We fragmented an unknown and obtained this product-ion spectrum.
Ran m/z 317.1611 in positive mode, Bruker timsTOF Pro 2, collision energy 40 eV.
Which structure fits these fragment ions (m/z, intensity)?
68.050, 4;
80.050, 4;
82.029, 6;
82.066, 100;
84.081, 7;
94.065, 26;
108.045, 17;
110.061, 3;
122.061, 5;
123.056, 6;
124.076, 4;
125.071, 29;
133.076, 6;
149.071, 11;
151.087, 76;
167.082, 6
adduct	[M+H]+
formula	C16H20N4O3
smiles	CC(=O)NCc1cc(OC2CCN(Cc3ccon3)C2)ccn1
name	N-{[4-({1-[(1,2-oxazol-3-yl)methyl]pyrrolidin-3-yl}oxy)pyridin-2-yl]methyl}acetamide
